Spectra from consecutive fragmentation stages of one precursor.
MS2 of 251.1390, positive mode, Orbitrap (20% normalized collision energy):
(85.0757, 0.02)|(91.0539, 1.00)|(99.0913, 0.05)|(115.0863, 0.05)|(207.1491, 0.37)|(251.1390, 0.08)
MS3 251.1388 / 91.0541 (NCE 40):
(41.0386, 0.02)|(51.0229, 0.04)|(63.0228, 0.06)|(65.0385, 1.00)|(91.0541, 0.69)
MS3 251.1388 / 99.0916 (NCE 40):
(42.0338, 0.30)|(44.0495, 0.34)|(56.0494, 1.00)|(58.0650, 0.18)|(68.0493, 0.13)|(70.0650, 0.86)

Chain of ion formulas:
C13H19N2O3+, minus C6H12N2O3 gives C7H7+
C13H19N2O3+, minus C8H8O3 gives C5H11N2+
adduct	[M+H]+
formula	C13H18N2O3
smiles	N1CCN(C(=O)OCc2ccccc2)C(CO)C1
name	Benzyl 2-(hydroxymethyl)piperazine-1-carboxylate
